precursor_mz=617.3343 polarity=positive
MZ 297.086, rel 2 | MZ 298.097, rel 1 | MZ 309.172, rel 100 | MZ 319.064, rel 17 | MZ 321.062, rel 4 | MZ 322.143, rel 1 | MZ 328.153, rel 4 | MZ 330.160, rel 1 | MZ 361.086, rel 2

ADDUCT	[2M+H]+
FORMULA	C18H20N4O
INSTRUMENT	Bruker timsTOF Pro 2
COLLISION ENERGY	20 eV
CCS	245.4
